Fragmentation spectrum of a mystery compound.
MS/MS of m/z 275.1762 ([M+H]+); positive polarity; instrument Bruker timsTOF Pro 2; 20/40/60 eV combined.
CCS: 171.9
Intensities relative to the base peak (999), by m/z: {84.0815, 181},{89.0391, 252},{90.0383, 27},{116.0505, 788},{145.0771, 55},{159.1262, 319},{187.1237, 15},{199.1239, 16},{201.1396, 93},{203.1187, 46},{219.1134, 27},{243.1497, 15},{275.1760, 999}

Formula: C16H22N2O2
Smiles: C(c1ccc(C#N)cc1)N1CC(COC)OC(C)(C)C1
